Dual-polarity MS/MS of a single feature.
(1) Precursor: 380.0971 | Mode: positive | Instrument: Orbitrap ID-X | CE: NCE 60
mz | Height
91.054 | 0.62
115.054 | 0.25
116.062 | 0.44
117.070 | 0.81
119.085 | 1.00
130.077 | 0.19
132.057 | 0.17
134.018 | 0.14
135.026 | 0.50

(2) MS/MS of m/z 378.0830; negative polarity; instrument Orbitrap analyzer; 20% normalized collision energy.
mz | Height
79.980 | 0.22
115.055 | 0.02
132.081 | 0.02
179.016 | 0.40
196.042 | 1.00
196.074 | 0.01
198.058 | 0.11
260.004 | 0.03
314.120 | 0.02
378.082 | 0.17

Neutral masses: 379.0898 from 380.0971 as [M+H]+; 379.0903 from 378.0830 as [M-H]-.
FORMULA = C18H21NO4S2
FRAGMENTS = from the [M+H]+ precursor, 135.026 C8H7S+; 119.085 C9H11+; 117.070 C9H9+; 116.062 C9H8+; 91.054 C7H7+
SMILES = Cc1ccc(CCS(=O)(=O)NC2CS(=O)(=O)Cc3ccccc32)cc1
